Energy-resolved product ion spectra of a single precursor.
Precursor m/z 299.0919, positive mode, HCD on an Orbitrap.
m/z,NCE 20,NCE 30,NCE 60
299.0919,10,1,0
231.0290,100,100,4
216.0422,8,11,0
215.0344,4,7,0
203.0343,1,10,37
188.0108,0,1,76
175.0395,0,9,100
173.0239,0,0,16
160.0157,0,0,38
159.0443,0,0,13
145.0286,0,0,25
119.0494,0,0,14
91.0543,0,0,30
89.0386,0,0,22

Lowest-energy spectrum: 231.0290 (C12H7O5+) on top. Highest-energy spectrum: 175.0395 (C10H7O3+) on top.
What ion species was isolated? [M+H-H2O]+
Top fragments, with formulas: 231.0290 C12H7O5+, 216.0422 C12H8O4+, 203.0343 C11H7O4+, 188.0108 C10H4O4+, 175.0395 C10H7O3+, 173.0239 C10H5O3+, 159.0443 C10H7O2+
Molecular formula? C17H16O6
What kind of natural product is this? Shikimates and Phenylpropanoids / Coumarins / Furocoumarins
Putative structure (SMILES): C=C(C)C(O)COc1c2ccoc2c(OC)c2oc(=O)ccc12
Name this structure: Apaensin
